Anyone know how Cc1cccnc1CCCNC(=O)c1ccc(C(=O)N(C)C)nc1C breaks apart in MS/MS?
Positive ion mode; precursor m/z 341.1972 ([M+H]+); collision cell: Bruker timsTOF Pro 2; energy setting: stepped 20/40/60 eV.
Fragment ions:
|Mass|rel. int.|Annotation|
|:---|:---|:---|
|72.0444|0.05|C3H6NO+|
|77.0387|0.03|C6H5+|
|79.0545|0.03||
|92.0500|0.11|C6H6N+|
|94.0656|0.07|C6H8N+|
|106.0655|0.12|C7H8N+|
|118.0293|0.02|C7H4NO+|
|120.0449|0.08|C7H6NO+|
|122.0604|0.06|C7H8NO+|
|134.0970|1.00|C9H12N+|
|148.0397|0.04|C8H6NO2+|
|148.0630|0.03|C8H8N2O+|
|163.0873|0.17|C9H11N2O+|
|177.1027|0.10|C10H13N2O+|
|191.0821|0.33|C10H11N2O2+|
|268.1452|0.03|C16H18N3O+|
|341.1979|0.98|C19H25N4O2+|
Collision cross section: 192.2
